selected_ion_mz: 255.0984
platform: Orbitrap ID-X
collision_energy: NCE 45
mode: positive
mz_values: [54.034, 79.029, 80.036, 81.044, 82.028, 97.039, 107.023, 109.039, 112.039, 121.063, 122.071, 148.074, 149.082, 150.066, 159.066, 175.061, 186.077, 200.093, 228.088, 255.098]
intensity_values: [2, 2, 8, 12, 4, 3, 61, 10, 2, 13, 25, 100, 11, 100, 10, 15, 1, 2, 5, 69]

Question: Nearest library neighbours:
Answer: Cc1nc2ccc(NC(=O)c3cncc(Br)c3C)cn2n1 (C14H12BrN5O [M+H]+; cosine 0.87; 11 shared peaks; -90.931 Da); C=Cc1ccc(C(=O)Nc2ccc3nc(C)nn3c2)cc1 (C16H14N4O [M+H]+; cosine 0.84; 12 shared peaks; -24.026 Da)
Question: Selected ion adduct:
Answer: [M+H]+
Question: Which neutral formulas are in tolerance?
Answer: C17H12F2 (+1.6 ppm), C12H10N6O (-1.9 ppm), C9H19O6P (-3.2 ppm), C7H10F4N6 (+3.2 ppm), C9H16F2N2O2S (+4.2 ppm); 13 CHNOPSFCl formulas within 5 ppm
Question: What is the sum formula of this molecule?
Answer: C12H10N6O
Question: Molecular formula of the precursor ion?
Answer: C12H11N6O+
Question: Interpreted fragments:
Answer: 175.061 C8H7N4O+; 148.074 C7H8N4+; 107.023 C5H3N2O+
Question: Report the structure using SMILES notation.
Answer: Cc1nc2ccc(NC(=O)c3cncnc3)cn2n1
